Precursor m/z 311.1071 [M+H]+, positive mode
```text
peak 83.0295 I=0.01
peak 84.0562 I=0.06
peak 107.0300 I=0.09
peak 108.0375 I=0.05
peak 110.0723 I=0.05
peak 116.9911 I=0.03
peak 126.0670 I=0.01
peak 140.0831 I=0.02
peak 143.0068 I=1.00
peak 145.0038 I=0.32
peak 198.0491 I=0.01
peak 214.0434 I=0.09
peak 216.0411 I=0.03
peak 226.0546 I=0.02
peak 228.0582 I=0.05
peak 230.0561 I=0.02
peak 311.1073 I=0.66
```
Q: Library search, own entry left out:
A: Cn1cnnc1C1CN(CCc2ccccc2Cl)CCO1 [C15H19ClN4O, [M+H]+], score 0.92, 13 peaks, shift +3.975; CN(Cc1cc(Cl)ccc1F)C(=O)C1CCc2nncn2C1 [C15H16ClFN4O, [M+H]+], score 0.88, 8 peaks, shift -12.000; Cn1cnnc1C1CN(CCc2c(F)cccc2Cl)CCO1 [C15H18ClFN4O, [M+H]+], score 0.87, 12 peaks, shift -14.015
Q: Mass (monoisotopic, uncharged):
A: 310.0997
Q: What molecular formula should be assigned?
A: C14H16ClFN4O
Q: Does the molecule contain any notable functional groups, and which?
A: tertiary amine; benzene ring; morpholine; aryl fluoride; aryl chloride
Q: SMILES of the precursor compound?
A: Cn1cnnc1C1CN(Cc2cccc(Cl)c2F)CCO1
Q: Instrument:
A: Bruker timsTOF Pro 2
Q: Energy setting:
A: stepped 20/40/60 eV
Q: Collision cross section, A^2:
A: 165.4
